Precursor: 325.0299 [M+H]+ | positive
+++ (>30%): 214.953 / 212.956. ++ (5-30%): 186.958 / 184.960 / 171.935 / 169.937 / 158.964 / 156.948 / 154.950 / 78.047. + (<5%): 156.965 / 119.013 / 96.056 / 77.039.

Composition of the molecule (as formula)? C12H13BrN4O2
Peak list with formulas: 212.956 C8H6BrO2+, 184.960 C7H6BrO+, 154.950 C6H4Br+, 78.047 C6H6+, 77.039 C6H5+
Informative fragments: 77.039 = phenyl
Report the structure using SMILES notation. COc1ccc(C(=O)NCc2ncnn2C)cc1Br
Instrument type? Bruker timsTOF Pro 2
Collision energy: 40 eV
Collision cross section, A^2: 169.1
